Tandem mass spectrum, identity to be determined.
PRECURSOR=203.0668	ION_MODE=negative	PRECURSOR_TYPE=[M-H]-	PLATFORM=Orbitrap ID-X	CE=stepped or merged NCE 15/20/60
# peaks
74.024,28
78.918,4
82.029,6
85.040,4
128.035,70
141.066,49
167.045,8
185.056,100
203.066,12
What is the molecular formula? C7H12N2O5. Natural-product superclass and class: Amino acids and Peptides / Small peptides. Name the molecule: gamma-Glu-Gly. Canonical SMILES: NC(CCC(=O)NCC(=O)O)C(=O)O.
